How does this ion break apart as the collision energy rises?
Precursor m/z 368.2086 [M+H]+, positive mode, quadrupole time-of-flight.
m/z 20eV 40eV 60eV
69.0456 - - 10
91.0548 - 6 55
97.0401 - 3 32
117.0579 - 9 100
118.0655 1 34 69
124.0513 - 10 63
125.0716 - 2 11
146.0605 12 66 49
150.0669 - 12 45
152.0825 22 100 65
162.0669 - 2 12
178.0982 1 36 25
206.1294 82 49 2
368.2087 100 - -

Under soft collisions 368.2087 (C20H26N5O2+) leads; under hard collisions 117.0579 (C8H7N+) leads.
{"fragments": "206.1294 C11H16N3O+; 178.0982 C9H12N3O+; 162.0669 C8H8N3O+; 152.0825 C7H10N3O+; 150.0669 C7H8N3O+; 146.0605 C9H8NO+; 125.0716 C6H9N2O+; 124.0513 C5H6N3O+", "formula": "C20H25N5O2", "smiles": "CCn1ccnc(N2CCC(NC(=O)c3cccnc3C3CC3)CC2)c1=O", "name": "2-cyclopropyl-N-[1-(4-ethyl-3-oxo-3,4-dihydropyrazin-2-yl)piperidin-4-yl]pyridine-3-carboxamide"}
